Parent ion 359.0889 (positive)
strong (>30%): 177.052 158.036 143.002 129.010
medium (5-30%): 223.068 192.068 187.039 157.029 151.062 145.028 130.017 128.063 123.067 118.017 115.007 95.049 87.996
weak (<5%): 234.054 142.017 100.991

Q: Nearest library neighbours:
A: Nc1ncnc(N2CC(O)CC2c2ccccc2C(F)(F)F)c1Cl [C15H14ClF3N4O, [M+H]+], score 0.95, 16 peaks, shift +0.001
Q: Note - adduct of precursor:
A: [M+H]+
Q: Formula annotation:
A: C15H14ClF3N4O
Q: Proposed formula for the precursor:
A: C15H15ClF3N4O+
Q: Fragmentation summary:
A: 187.039 C6H8ClN4O+, 151.062 C6H7N4O+
Q: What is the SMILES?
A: Nc1ncnc(N2CC(O)CC2c2cccc(C(F)(F)F)c2)c1Cl
Q: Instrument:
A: Bruker timsTOF Pro 2
Q: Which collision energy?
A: 60 eV
Q: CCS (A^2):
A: 175.9
